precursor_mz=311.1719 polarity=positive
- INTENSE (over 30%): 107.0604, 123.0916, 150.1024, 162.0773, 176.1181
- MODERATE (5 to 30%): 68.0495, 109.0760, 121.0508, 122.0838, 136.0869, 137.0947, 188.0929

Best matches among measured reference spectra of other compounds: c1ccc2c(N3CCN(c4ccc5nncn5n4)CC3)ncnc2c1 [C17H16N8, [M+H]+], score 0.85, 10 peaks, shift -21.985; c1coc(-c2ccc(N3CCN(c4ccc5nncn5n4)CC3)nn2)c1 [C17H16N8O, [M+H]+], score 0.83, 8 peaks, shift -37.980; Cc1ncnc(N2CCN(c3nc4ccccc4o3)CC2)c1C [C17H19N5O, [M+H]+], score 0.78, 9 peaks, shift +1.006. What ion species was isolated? [M+H]+. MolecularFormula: C15H18N8. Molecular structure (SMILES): Cc1cc(N2CCN(c3ccc4nncn4n3)CC2)nc(C)n1. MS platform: Orbitrap ID-X. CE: NCE 60.
